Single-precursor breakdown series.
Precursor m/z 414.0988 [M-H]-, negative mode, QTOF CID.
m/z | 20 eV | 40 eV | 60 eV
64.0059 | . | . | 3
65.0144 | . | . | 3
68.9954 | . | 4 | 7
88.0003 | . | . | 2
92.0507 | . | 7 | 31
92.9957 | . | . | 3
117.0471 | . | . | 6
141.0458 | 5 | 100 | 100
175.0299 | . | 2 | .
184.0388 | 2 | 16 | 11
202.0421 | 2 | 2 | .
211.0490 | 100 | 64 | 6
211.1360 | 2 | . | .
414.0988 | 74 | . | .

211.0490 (C10H6F3N2-) rules the low-energy spectrum, and 141.0458 (C9H5N2-) rules the high-energy one.
Formula	C20H13F4N5O
Smiles	O=C(Nc1ccc(-n2cccn2)c(F)c1)c1cnn(-c2ccccc2)c1C(F)(F)F
